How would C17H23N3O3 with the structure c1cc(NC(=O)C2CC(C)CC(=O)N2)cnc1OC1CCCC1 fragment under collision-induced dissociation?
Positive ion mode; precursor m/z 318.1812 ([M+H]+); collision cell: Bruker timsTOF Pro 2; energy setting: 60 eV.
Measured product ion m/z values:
137.036:0.06 [C6H5N2O2+] 121.040:0.04 [C6H5N2O+] 119.025:0.10 [C6H3N2O+] 112.076:0.18 [C6H10NO+] 111.056:1.00 [C5H7N2O+] 93.045:0.82 [C5H5N2+] 84.045:0.03 [C4H6NO+] 83.061:0.02 [C4H7N2+]
69.034:0.27 [C4H5O+]
